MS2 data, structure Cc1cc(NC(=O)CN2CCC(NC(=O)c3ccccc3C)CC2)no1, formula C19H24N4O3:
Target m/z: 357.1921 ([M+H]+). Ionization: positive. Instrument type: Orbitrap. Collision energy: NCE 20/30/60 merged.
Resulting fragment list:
84.0805 4 C5H10N+
91.0539 41 C7H7+
96.0805 4 C6H10N+
107.0487 2 C7H7O+
109.0644 13 C7H9O+
111.0550 2 C5H7N2O+
119.0489 100 C8H7O+
188.1069 8 C12H14NO+
202.1225 2 C13H16NO+
222.1237 9 C11H16N3O2+
231.1492 20 C14H19N2O+
357.1914 51 C19H25N4O3+
